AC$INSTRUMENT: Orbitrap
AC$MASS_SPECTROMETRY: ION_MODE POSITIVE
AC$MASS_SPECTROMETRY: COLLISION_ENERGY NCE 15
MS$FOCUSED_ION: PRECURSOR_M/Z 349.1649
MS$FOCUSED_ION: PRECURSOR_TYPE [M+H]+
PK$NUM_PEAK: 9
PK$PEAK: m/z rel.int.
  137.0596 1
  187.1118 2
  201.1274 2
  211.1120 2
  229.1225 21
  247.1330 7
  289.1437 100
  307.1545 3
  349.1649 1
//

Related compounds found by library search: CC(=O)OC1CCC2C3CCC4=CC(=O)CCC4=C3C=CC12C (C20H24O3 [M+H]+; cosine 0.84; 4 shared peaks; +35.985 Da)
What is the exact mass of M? 348.1573
Neutral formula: C19H24O6
Product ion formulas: 289.1437 C17H21O4+, 247.1330 C15H19O3+, 229.1225 C15H17O2+
Structure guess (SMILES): CC(=O)OC1CCC(C)C2(C)C(OC(C)=O)c3c(C)coc3C(=O)C12
